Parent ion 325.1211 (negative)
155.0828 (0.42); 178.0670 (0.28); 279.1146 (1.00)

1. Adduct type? [M+HCOO]-
2. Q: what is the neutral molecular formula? C14H17FN2O3
3. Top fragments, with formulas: 279.1146 C14H16FN2O3-, 178.0670 C10H9FNO-
4. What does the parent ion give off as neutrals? CH2O2 (formic acid from the adduct) to 279.1146
5. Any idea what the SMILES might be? CC(O)CNC(=O)NC(C)c1cc2cccc(F)c2o1
6. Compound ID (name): 1-[1-(7-fluoro-1-benzofuran-2-yl)ethyl]-3-[(2R)-2-hydroxypropyl]urea
7. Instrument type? Bruker timsTOF Pro 2
8. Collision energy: 20 eV
9. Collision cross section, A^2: 188.8
